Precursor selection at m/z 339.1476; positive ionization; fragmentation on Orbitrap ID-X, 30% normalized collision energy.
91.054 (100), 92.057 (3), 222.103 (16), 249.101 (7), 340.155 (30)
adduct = [M]+
formula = C21H17N5
fragments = 249.101 C14H11N5+; 91.054 C7H7+
